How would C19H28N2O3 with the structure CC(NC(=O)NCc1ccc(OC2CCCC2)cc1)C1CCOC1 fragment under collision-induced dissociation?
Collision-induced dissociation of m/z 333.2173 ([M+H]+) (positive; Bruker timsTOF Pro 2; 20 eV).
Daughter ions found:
99.081 66
107.050 999
116.108 716
171.114 63
175.112 600
333.218 766
